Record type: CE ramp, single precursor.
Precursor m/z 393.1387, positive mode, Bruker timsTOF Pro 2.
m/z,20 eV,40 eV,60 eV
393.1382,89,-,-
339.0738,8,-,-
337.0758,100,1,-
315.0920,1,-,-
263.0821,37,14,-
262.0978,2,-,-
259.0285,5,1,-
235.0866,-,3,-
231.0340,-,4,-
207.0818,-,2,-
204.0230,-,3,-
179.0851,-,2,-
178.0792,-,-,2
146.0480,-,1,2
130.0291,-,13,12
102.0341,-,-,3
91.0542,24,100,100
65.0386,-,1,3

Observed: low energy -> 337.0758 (C17H13N4O2S+) base peak; high energy -> 91.0542 (C7H7+) base peak.
1. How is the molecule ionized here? [M+H]+
2. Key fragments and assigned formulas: 337.0758 C17H13N4O2S+, 130.0291 C8H4NO+, 91.0542 C7H7+
3. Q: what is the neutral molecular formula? C21H20N4O2S
4. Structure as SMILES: CCC(C)Sc1nnc(-c2nn(Cc3ccccc3)c(=O)c3ccccc23)o1
5. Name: 2-benzyl-4-[5-(butan-2-ylsulfanyl)-1,3,4-oxadiazol-2-yl]-1,2-dihydrophthalazin-1-one
